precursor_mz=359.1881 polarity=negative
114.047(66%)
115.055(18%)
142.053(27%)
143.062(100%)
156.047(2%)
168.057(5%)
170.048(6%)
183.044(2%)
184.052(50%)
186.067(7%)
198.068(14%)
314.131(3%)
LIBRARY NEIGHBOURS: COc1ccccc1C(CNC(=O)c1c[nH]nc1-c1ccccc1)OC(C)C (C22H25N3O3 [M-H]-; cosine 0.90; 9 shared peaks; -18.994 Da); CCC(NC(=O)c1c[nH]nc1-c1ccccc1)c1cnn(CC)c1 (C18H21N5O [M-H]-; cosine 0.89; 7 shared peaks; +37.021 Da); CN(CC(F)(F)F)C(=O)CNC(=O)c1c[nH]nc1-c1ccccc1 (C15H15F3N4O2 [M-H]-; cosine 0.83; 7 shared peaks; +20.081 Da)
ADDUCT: [M-H]-
NEUTRAL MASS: 360.1950
CANDIDATE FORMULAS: C22H24N4O (+1.0 ppm), C19H28N4OS (-8.3 ppm), C11H30ClFN8S (-9.1 ppm); 52 CHNOPSFCl formulas within 10 ppm
FORMULA: C22H24N4O
FRAGMENTS: 184.052 C10H6N3O-, 143.062 C9H7N2-, 114.047 C9H6-
GROUPS: amide; tertiary amine; benzene ring; pyrazole
SMILES: CN(C)C1(CNC(=O)c2c[nH]nc2-c2ccccc2)Cc2ccccc2C1
INSTRUMENT: Bruker timsTOF Pro 2
COLLISION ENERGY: 60 eV
CCS: 192.6
